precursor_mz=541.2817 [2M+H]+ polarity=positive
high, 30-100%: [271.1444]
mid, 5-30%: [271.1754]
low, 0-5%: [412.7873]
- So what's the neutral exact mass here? 270.1368
- Chemical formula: C16H18N2O2
- Top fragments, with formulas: 271.1444 C16H19N2O2+
- Unsaturation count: 9
- MS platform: Bruker timsTOF Pro 2
- CE: 20 eV
- CCS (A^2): 227.1
